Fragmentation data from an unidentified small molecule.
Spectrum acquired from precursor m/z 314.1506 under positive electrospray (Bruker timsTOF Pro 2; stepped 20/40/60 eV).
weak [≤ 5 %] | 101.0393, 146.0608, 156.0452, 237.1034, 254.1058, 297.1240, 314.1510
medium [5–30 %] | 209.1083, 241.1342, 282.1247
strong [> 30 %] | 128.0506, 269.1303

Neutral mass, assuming [M+H]+: 314.1506 - 1.0073 = 313.1433 Da.
Formula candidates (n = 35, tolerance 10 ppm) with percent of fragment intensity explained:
C8H21FN7O3P +1.8 ppm, 98%
C17H19N3O3 +2.2 ppm, 100%
C11H20N7O2P +5.5 ppm, 98%
C10H16FN9O2 +7.1 ppm, 98%
Tied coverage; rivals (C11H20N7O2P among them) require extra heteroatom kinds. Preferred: C17H19N3O3, +2.2 ppm, RDBE 10.
MS2 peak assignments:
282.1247 C16H16N3O2+, loss of methanol (CH4O)
269.1303 C16H17N2O2+, loss of formamide (or NH3 + CO) (CH3NO)
241.1342 C15H17N2O+, loss of C2H3NO2
209.1083 C14H13N2+, loss of C3H7NO3
128.0506 C9H6N+, loss of C8H14N2O3
Each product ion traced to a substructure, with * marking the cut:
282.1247 *CC1(C(N)=O)CCCN1C(=O)c1ccc2ccccc2n1
269.1303 *C1(COC)CCCN1C(=O)c1ccc2ccccc2n1
241.1342 *CC1(*)CCCN1C(=O)c1ccc2ccccc2n1
128.0506 *c1ccc2ccccc2n1
The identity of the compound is COCC1(C(N)=O)CCCN1C(=O)c1ccc2ccccc2n1, formula C17H19N3O3.
